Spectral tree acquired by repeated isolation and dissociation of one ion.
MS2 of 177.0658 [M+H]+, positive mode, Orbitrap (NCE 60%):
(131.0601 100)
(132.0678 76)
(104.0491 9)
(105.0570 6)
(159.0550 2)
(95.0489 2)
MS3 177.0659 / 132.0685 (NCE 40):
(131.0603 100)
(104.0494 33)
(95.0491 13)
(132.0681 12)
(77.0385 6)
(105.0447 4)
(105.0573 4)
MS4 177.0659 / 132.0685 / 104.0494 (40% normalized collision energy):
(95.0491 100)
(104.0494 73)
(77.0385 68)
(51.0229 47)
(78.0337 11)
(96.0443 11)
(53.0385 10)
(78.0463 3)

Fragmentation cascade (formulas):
C9H9N2O2+, minus CHO2 gives C8H8N2+, minus CH2N gives C7H6N+
Which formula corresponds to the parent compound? C9H8N2O2. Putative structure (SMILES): O=C(O)Cc1ccc2nc[nH]c2c1.
